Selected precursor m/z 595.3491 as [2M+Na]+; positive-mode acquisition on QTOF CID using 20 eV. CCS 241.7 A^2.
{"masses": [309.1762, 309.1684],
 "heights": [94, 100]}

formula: C16H22N4O
